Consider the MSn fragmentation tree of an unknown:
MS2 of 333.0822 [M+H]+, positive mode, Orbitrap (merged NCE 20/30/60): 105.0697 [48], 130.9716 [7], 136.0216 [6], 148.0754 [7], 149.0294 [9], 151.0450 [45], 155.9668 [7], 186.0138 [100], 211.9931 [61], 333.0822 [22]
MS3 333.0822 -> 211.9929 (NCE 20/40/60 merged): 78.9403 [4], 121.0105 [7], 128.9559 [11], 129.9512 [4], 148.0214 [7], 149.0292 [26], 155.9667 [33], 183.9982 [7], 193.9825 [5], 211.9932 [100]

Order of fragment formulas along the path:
C17H18ClN2OS+ -(C8H11N)-> C9H7ClNOS+
Question: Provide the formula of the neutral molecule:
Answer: C17H17ClN2OS
Question: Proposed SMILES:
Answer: CCn1c(C(=O)NCCc2ccccc2)cc2sc(Cl)cc21
